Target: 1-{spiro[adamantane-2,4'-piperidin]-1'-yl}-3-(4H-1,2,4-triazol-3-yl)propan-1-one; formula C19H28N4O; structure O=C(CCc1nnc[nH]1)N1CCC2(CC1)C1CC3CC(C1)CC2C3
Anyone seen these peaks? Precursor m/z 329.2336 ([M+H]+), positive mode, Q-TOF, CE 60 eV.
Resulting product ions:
{"Mz": [96.057, 124.051, 133.102, 149.133, 206.191],
 "y": [76, 33, 2, 3, 100]}
CCS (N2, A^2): 186.1
